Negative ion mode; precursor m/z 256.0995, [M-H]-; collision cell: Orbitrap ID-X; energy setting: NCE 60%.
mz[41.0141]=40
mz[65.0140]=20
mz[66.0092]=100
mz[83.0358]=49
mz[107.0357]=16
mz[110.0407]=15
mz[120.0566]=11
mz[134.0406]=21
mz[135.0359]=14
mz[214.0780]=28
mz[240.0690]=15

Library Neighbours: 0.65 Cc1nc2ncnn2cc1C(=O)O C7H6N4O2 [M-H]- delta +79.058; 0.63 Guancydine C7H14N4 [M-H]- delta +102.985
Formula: C13H12FN5
Smiles: CCc1cc(Nc2ccc(F)cc2)n2ncnc2n1
